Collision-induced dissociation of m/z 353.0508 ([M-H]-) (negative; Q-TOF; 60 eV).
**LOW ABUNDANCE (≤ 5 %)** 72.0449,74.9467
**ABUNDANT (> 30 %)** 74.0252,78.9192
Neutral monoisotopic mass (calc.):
354.0579
Which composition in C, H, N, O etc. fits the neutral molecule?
C15H19BrN2O3
Diagnostic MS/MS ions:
78.9192 = bromide, 74.0252 = glycinate
Notes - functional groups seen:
carboxylic acid; amide; tertiary amine; benzene ring; pyrrolidine; aryl bromide
Assigned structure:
Cc1cc(C2CCCN2CC(=O)NCC(=O)O)ccc1Br
Proposed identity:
2-{2-[2-(4-bromo-3-methylphenyl)pyrrolidin-1-yl]acetamido}acetic acid
